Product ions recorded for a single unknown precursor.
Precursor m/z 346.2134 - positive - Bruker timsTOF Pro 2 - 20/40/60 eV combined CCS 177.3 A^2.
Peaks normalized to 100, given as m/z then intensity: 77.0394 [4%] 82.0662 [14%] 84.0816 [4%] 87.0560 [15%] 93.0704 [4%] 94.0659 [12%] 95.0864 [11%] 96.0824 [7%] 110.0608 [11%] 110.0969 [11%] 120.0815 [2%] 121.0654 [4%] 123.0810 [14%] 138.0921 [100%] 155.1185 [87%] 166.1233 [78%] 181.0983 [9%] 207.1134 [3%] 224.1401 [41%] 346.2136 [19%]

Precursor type [M+H]+; M(neutral) = 346.2134 - 1.0073 = 345.2061 Da.
Considering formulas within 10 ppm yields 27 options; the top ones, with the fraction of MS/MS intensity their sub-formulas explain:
C12H27N9OS +0.6 ppm, 95%
C19H27N3O3 +2.6 ppm, 95%
C14H28ClN7O +5.0 ppm, 95%
C13H28N7O2P +5.5 ppm, 95%
C12H24FN9O2 +7.0 ppm, 95%
Rather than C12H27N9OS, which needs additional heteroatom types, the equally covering C19H27N3O3 is selected (+2.6 ppm, RDBE 8).
Breaking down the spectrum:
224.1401 C11H18N3O2+, loss of C8H10O
166.1233 C10H16NO+, loss of C9H12N2O2
155.1185 C8H15N2O+, loss of C11H13NO2
138.0921 C8H12NO+, loss of C11H16N2O2
123.0810 C8H11O+, loss of C11H17N3O2
95.0864 C7H11+, loss of C12H17N3O3
94.0659 C6H8N+, loss of C13H20N2O3
87.0560 C3H7N2O+, loss of C16H21NO2
82.0662 C5H8N+, loss of C14H20N2O3
Output: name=1-[2-(3,5-dimethylphenoxy)ethyl]-3-{6-oxo-5-azaspiro[3.5]nonan-9-yl}urea; formula=C19H27N3O3; smiles=Cc1cc(C)cc(OCCNC(=O)NC2CCC(=O)NC23CCC3)c1
